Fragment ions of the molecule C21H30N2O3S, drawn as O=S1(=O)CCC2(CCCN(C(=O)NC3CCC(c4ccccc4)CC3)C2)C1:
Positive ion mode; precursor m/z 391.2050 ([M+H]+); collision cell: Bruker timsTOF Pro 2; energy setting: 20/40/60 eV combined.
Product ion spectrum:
79.055,4
91.055,15
93.071,3
107.086,5
110.097,2
117.071,2
150.092,3
151.100,5
152.107,4
190.090,16
216.070,43
233.097,18
391.206,100
